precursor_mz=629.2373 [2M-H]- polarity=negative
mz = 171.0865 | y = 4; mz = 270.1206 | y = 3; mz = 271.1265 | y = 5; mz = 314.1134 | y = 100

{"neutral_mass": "315.1219", "formula": "C16H17N3O4", "instrument": "Bruker timsTOF Pro 2", "collision_energy": "stepped 20/40 eV", "ccs": "248.5"}
